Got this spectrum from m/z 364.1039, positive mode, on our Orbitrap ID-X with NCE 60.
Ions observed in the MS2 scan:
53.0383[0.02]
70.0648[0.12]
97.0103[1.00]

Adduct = [M+H]+
Candidate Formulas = C16H21ClF2NO2P (-0.1 ppm), C10H14F5N5O4 (+0.1 ppm), C18H21NO3S2 (+0.9 ppm), C10H15ClFN9O3 (-1.2 ppm), C9H22ClN5O6S (-3.6 ppm); 55 CHNOPSFCl formulas within 5 ppm
Formula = C18H21NO3S2
Precursor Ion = C18H22NO3S2+
Fragments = 97.0103 C5H5S+; 70.0648 C4H8N+
Smiles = CS(=O)(=O)c1ccc(CCC(=O)N(Cc2ccsc2)C2CC2)cc1
